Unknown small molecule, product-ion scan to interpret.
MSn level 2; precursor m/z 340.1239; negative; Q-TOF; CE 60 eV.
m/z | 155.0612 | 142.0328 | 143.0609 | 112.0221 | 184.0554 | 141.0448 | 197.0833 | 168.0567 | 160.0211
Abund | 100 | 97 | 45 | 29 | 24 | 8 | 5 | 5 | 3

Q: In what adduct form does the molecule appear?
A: [M-H]-
Q: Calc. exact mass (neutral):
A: 341.1310
Q: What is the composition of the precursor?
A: C17H18N5OS-
Q: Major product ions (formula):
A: 184.0554 C7H10N3OS-; 155.0612 C10H7N2-; 143.0609 C9H7N2-; 141.0448 C9H5N2-
Q: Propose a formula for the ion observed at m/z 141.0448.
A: C9H5N2-
Q: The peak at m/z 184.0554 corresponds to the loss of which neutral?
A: C10H8N2
Q: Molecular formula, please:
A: C17H19N5OS
Q: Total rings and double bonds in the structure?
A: 11
Q: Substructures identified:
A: benzene ring; imidazole
Q: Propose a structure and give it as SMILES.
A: c1ccc(-c2ncc[nH]2)c(CNc2nc(C3CCOCC3)ns2)c1
